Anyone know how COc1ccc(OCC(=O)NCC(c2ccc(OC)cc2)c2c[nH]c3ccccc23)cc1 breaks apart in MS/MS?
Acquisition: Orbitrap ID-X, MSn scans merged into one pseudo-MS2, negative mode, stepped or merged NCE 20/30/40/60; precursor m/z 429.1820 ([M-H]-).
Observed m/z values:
Major [>30%]: 351.1328 / 220.0755 [C15H10NO-] / 200.0705 [C12H10NO2-] / 180.0653 [C9H10NO3-] / 165.0423 [C8H7NO3-] / 150.0549 [C8H8NO2-] / 107.0371 / 41.9982 [CNO-].
